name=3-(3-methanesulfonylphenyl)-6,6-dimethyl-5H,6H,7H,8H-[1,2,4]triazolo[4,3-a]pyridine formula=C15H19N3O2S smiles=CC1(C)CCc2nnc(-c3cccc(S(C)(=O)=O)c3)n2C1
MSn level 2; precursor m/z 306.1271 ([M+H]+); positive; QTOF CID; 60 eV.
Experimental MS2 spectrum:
104.0497,57
118.0531,67 [C7H6N2+]
158.0718,100 [C9H8N3+]
159.0788,54
171.0796,73
182.0275,54
185.0952,51
227.1421,43 [C14H17N3+]
